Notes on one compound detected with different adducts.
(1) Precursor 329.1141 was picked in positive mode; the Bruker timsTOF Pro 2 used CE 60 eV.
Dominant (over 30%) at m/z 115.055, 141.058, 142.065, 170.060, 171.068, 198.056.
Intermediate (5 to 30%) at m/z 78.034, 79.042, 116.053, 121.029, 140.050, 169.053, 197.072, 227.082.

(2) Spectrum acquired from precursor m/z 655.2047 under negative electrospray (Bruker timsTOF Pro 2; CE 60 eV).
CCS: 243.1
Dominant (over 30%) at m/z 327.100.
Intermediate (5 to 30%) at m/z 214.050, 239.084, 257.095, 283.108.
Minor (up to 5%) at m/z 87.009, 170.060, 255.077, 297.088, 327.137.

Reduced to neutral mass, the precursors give 328.1068 from 329.1141 as [M+H]+, 328.1060 from 655.2047 as [2M-H]-.
- Deduce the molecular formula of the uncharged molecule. C17H16N2O5
- Which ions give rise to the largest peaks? from the [M+H]+ precursor, 198.056 C12H8NO2+; 171.068 C11H9NO+; 170.060 C11H8NO+; 142.065 C10H8N+; 141.058 C10H7N+
- Enter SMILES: C1COC(C(=O)O)CN1C(=O)c1ccc(Oc2cccnc2)cc1
